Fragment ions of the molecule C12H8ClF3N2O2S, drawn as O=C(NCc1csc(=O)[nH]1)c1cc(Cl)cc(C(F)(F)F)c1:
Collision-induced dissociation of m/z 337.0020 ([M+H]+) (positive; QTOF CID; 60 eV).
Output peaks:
# ProductMz	Relative	assignment
70.029	0.46
70.995	0.11
85.970	0.02
114.001	0.24	C4H4NOS+
143.010	0.03	C7H2F3+
144.018	0.08	C7H3F3+
178.988	1.00	C7H3ClF3+
206.984	0.25
Collision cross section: 176.5
